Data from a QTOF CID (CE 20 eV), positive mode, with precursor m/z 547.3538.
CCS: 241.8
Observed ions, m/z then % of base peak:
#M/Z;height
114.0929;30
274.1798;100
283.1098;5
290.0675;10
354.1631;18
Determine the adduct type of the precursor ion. [2M+H]+. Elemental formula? C17H23NO2. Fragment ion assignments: 274.1798 C17H24NO2+; 114.0929 C6H12NO+. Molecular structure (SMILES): CC1(C)CC1C(=O)NC1(c2ccccc2)CCOCC1. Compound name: 2,2-dimethyl-N-(4-phenyloxan-4-yl)cyclopropane-1-carboxamide.
